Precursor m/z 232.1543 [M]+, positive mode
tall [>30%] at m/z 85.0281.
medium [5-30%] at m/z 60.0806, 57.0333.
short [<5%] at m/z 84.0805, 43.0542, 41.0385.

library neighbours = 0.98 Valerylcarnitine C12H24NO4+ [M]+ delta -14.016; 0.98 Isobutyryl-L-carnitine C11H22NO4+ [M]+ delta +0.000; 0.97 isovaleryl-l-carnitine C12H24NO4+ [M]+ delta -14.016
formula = C11H22NO4+
class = Fatty acid esters
name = O-Butanoylcarnitine
smiles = CCCC(=O)OC(CC(=O)O)C[N+](C)(C)C
instrument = Orbitrap ID-X
collision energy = NCE 60
